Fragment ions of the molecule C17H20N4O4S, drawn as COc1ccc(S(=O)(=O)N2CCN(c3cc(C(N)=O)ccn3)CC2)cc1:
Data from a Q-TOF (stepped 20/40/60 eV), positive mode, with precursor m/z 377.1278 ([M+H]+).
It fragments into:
[
> 77.039 ... 6 C6H5+
> 78.035 ... 2 C5H4N+
> 92.026 ... 3
> 107.050 ... 6 C7H7O+
> 121.040 ... 6 C6H5N2O+
> 123.049 ... 7
> 138.067 ... 100 C6H8N3O+
> 150.067 ... 9 C7H8N3O+
> 151.074 ... 6
> 162.067 ... 5 C8H8N3O+
> 164.082 ... 11 C8H10N3O+
> 171.011 ... 5 C7H7O3S+
> 176.082 ... 4 C9H10N3O+
> 205.109 ... 6 C10H13N4O+
> 360.101 ... 3 C17H18N3O4S+
> 377.128 ... 79 C17H21N4O4S+
]
